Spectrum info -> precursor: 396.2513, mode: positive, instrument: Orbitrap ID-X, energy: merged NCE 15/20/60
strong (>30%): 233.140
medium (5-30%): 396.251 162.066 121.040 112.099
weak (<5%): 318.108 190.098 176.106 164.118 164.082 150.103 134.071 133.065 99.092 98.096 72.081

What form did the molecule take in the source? [M+H]+. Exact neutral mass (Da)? 395.2434. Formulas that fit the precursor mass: C19H38ClNO5 (+0.4 ppm), C21H29N7O (+1.7 ppm), C20H33F4NO2 (-1.8 ppm), C17H37N3O5S (-3.5 ppm); 21 CHNOPSFCl formulas within 5 ppm. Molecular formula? C21H29N7O. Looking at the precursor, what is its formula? C21H30N7O+. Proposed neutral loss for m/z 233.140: C9H13N3. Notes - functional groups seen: amide, tertiary amine, pyridine, piperazine, pyrimidine. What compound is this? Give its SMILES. CCN1CCN(c2ncc(C(=O)N3CCN(c4ccccn4)CC3)c(C)n2)CC1.
